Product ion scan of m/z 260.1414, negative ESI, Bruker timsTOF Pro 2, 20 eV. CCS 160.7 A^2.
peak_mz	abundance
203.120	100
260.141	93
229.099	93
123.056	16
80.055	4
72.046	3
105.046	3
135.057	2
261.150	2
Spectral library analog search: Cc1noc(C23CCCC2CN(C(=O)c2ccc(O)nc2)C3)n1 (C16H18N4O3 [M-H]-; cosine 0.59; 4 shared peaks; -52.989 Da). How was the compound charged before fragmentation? [M-H-H2O]-. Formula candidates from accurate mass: C11H22FN3O4 (-0.7 ppm), C14H21N3O3 (+3.4 ppm), C9H22ClN7O (+6.5 ppm), C9H19F2N7O (-9.6 ppm), C14H24ClF2N (+9.7 ppm); 12 CHNOPSFCl formulas within 10 ppm. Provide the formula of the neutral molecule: C14H21N3O3. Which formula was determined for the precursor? C14H18N3O2-. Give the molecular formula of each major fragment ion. 229.099 C13H13N2O2-; 203.120 C12H15N2O-; 123.056 C6H7N2O-; 72.046 C3H6NO-. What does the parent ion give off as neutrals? CH5N (methylamine) to 229.099. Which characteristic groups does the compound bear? amide, alcohol, piperidine. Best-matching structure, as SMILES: C1N(C(=O)c2[nH]ccc2C)CCCC1(O)CC(=O)NC.
